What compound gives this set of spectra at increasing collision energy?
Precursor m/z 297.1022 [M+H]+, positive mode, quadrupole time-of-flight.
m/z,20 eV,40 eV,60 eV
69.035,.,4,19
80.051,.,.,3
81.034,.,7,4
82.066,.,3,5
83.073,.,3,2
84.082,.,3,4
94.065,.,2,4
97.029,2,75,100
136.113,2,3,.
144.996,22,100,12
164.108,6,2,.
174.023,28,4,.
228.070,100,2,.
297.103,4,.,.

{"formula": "C12H16N4O3S", "smiles": "Cc1ccc(S(=O)(=O)N2CCCC(n3ccnn3)C2)o1"}
